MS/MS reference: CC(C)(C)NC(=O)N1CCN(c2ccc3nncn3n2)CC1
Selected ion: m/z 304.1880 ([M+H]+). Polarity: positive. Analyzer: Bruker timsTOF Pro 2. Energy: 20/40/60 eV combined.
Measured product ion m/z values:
  (85.0762) 6
  (121.0509) 22
  (136.0873) 7
  (148.0601) 3
  (162.0768) 5
  (205.1200) 69
  (248.1271) 2
  (304.1892) 100
CCS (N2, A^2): 171.5
